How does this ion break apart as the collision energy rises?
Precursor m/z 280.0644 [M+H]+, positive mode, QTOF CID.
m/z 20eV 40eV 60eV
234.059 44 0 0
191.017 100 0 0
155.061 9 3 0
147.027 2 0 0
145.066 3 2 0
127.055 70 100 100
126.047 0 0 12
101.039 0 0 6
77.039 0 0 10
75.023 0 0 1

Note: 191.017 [C10H7O2S+] is the top peak at low CE, replaced by 127.055 [C10H7+] once the energy is high.
Empirical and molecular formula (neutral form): C13H13NO4S. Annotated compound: 2-(N-methylnaphthalene-2-sulfonamido)acetic acid. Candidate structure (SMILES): c1c(S(=O)(=O)N(C)CC(=O)O)ccc2ccccc12.
